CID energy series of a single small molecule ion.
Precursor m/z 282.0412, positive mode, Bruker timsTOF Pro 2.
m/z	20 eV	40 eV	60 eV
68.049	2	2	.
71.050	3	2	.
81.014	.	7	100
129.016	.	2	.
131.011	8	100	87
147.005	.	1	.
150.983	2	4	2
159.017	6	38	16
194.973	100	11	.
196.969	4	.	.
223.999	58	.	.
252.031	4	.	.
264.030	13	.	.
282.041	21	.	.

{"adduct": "[M+H]+", "fragments": "264.030 C10H9F3NO2S+, 223.999 C7H5F3NO2S+, 194.973 C6H2F3O2S+, 131.011 C6H2F3+", "formula": "C10H10F3NO3S", "smiles": "O=S(=O)(c1cc(F)c(F)c(F)c1)N1CC(CO)C1"}
